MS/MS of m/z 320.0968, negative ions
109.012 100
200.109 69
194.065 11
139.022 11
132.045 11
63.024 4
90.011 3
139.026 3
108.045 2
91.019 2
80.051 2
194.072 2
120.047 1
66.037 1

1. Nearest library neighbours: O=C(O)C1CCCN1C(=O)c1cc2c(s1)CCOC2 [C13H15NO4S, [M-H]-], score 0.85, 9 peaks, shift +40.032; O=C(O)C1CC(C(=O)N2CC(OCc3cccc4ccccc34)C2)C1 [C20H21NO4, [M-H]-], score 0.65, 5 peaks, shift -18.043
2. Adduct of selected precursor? [M-H]-
3. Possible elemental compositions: C16H19NO4S (+1.9 ppm), C14H16FN5OS (-5.9 ppm), C11H19F4NO3S (+5.9 ppm), C14H22ClFNO2P (-6.2 ppm), C7H18F3N7S2 (+7.3 ppm); 51 CHNOPSFCl formulas within 10 ppm
4. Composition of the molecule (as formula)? C16H19NO4S
5. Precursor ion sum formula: C16H18NO4S-
6. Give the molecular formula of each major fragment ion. 194.065 C10H12NOS-, 139.022 C7H7OS-, 109.012 C6H5S-
7. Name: 2-{4H,6H,7H-thieno[3,2-c]pyran-2-carbonyl}-octahydrocyclopenta[c]pyrrole-1-carboxylic acid
8. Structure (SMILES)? O=C(O)C1C2CCCC2CN1C(=O)c1cc2c(s1)CCOC2
9. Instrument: Bruker timsTOF Pro 2
10. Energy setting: 60 eV
11. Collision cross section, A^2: 180.6
